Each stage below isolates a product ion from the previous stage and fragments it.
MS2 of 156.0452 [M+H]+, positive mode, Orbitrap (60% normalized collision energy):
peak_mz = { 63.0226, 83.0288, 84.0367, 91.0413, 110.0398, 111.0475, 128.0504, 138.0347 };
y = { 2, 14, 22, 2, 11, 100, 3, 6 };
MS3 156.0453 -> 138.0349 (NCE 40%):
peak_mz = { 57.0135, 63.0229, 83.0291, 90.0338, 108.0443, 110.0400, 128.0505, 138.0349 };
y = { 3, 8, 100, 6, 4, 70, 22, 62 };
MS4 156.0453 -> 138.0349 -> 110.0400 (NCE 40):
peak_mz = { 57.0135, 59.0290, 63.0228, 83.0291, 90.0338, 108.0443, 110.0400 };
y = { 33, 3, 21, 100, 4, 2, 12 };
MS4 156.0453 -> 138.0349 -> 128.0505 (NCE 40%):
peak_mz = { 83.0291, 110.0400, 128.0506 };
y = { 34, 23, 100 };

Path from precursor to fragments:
C7H7FNO2+ -(H2O)-> C7H5FNO+ -(CO)-> C6H5FN+
formula	C7H6FNO2
name	2-(5-Fluoropyridin-3-yl)acetic acid
smiles	O=C(O)Cc1cncc(F)c1
